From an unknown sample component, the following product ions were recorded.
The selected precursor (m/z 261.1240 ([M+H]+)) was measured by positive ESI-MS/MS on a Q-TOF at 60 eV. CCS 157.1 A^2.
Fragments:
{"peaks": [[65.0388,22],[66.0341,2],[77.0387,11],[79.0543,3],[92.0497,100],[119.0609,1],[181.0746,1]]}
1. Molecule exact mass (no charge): 260.1161
2. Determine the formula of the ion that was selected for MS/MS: C14H17N2O3+
3. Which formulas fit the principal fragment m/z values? 92.0497 C6H6N+; 79.0543 C6H7+; 77.0387 C6H5+; 65.0388 C5H5+
4. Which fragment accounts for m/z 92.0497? C6H6N+
5. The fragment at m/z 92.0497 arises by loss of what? C8H11NO3
6. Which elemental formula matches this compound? C14H16N2O3
7. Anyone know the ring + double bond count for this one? 8
8. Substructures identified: carboxylic acid; amide; pyridine
9. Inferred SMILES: Cc1ccnc(C(=O)NC2CC2C2CC2C(=O)O)c1
10. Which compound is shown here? (1RS,1'RS&,2RS,2'RS&)-2'-(4-methylpyridine-2-amido)-[1,1'-bi(cyclopropane)]-2-carboxylic acid
